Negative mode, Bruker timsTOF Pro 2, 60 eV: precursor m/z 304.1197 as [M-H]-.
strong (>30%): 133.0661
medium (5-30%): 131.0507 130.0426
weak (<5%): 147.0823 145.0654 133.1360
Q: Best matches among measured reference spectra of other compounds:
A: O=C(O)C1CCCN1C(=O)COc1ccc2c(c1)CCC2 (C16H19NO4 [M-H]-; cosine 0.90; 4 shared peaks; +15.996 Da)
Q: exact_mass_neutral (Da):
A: 305.1263
Q: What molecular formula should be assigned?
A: C16H19NO5
Q: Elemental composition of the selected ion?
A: C16H18NO5-
Q: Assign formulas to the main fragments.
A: 133.0661 C9H9O-, 131.0507 C9H7O-, 130.0426 C9H6O-
Q: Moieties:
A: carboxylic acid, amide, benzene ring, morpholine
Q: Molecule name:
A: 4-[2-(2,3-dihydro-1H-inden-5-yloxy)acetyl]morpholine-3-carboxylic acid
Q: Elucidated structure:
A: O=C(O)C1COCCN1C(=O)COc1ccc2c(c1)CCC2
